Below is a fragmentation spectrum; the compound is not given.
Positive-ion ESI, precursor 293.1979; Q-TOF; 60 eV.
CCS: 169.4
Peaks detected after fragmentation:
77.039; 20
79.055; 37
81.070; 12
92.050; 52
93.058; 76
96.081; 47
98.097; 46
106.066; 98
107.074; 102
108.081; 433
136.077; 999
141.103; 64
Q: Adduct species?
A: [M+H]+
Q: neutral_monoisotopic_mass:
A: 292.1899
Q: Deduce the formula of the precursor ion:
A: C15H25N4O2+
Q: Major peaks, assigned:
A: 141.103 C7H13N2O+, 136.077 C8H10NO+, 108.081 C7H10N+, 107.074 C7H9N+, 106.066 C7H8N+, 96.081 C6H10N+, 93.058 C6H7N+, 92.050 C6H6N+
Q: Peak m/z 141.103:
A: C7H13N2O+
Q: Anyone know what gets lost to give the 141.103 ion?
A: C8H12N2O
Q: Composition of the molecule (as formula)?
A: C15H24N4O2
Q: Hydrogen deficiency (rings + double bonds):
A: 6
Q: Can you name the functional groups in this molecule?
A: secondary amine, urea, pyridine, piperidine
Q: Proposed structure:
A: Cc1ccc(CNC(=O)NCC2CCCNC2)c(=O)n1C
